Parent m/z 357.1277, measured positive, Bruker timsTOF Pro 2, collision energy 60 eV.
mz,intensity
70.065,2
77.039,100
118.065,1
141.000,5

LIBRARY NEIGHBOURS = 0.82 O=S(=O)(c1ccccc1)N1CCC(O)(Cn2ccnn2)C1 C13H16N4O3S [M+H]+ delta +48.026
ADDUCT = [M+H]+
FORMULA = C19H20N2O3S
FRAGMENTS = 141.000 C6H5O2S+, 77.039 C6H5+
SMILES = O=C(C1CCCN1S(=O)(=O)c1ccccc1)N1CCc2ccccc21
